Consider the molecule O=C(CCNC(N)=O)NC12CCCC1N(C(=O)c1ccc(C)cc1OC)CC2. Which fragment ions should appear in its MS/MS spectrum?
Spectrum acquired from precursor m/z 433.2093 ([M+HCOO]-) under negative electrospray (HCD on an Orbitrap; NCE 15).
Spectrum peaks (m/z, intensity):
41.9981:147 44.9977:344 327.1707:46 344.1979:368 387.2038:999 433.2093:95
